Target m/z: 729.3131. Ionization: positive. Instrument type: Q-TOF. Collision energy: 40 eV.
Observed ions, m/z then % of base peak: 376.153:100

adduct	[2M+Na]+
neutral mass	353.1627
formula	C21H23NO4
